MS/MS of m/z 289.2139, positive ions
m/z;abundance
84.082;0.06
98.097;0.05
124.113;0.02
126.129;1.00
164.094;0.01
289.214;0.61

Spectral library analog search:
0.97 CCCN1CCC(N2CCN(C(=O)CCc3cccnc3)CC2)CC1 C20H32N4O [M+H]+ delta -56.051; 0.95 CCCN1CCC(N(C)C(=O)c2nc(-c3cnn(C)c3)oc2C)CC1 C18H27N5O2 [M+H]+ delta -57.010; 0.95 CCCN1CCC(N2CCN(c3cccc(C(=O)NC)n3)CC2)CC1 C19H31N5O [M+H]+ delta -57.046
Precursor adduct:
[M+H]+
Which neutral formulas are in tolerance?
C15H24N6 (+1.3 ppm), C12H25FN6O (-2.7 ppm), C14H29ClN4 (-5.0 ppm), C14H28N2O4 (+6.0 ppm), C19H28O2 (-8.0 ppm); 6 CHNOPSFCl formulas within 10 ppm
Provide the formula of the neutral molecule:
C15H24N6
Ion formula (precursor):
C15H25N6+
For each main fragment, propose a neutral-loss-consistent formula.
126.129 C8H16N+, 98.097 C6H12N+, 84.082 C5H10N+
Please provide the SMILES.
CCCN1CCC(Nc2cc(CC)nc3ncnn23)CC1
Instrument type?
Bruker timsTOF Pro 2
Which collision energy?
20/40/60 eV combined
Collision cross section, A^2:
170.5
